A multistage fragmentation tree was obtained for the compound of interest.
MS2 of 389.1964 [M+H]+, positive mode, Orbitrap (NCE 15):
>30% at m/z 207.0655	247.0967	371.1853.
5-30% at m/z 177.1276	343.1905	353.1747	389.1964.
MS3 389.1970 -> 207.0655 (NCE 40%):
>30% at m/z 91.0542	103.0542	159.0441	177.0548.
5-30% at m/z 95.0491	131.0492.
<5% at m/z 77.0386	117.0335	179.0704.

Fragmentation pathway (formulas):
C22H29O6+ -(C11H18O2)-> C11H11O4+
formula: C22H28O6
smiles: C(C=C(C)CCC(=O)O)CC(C)=CCc1c(O)c2c(c(C)c1OC)COC2=O
name: Mycophenolic acid IV
